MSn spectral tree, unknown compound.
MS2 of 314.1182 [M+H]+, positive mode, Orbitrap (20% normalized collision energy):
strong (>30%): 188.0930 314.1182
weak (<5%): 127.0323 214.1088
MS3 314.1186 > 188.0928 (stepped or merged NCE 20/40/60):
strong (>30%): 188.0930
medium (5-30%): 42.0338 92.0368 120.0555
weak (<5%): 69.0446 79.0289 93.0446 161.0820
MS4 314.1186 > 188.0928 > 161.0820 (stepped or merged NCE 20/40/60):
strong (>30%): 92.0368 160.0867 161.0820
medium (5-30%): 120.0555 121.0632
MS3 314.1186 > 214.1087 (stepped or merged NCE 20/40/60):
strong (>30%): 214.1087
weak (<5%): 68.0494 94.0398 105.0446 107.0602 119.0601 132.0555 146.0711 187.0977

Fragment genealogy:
C14H16N7S+ -(C5H6N2S)-> C9H10N5+ -(CHN)-> C8H9N4+
C14H16N7S+ -(C3H4N2S)-> C11H12N5+
From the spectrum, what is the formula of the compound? C14H15N7S. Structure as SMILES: C1CN(c2ccc(-n3cccn3)nn2)CCN1c1nccs1.
